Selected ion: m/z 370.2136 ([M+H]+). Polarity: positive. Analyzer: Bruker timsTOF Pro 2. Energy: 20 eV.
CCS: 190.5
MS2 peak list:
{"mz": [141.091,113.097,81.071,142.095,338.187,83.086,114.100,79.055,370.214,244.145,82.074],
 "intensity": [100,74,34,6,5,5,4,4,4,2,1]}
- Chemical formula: C21H27N3O3
- What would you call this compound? 2-{4-[1-(2-methoxyethyl)cyclobutanecarbonyl]piperazine-1-carbonyl}-1H-indole
- Structural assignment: COCCC1(C(=O)N2CCN(C(=O)c3cc4ccccc4[nH]3)CC2)CCC1
